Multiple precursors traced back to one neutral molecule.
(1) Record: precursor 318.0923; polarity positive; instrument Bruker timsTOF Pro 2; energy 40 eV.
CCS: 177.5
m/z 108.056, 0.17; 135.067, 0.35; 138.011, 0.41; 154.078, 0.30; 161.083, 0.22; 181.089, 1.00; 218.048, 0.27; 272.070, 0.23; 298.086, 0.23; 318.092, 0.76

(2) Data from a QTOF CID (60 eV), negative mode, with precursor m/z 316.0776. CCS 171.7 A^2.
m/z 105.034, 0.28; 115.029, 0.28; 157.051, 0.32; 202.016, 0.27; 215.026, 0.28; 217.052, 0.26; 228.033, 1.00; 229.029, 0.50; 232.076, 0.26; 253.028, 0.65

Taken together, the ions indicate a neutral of 317.0850 from 318.0923 as [M+H]+; 317.0849 from 316.0776 as [M-H]-.
Formula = C15H13ClFN5
Fragments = from the [M-H]- precursor, 253.028 C13H6ClN4-, 217.052 C13H5N4-, 202.016 C10H5ClN3-, 157.051 C8H5N4-
Smiles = FCCn1cc(Nc2ccnc(-c3cccc(Cl)c3)n2)cn1
